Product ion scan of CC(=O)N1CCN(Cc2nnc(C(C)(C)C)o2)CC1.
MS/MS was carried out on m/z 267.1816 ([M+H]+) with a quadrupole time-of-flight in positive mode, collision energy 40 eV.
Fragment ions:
tall, > 30 %: 99.092 / 112.076 / 141.103
medium, 5–30 %: 70.066 / 82.066 / 86.060
short, ≤ 5 %: 84.068 / 98.084
CCS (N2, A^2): 169.1
